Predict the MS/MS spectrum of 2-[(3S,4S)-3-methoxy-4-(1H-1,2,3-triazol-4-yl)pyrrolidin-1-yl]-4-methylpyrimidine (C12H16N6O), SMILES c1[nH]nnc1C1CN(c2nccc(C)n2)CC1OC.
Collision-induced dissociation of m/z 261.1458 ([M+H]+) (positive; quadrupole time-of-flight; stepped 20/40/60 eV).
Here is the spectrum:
            peak_mz  relative abundance
            80.0502                  14
            92.0500                  15
            93.0454                  23
           122.0718                  36
           134.0723                  34
           160.0877                  59
           172.0876                  24
           174.1037                  12
           184.0869                   9
           201.1143                  18
           229.1211                  19
           261.1465                 100
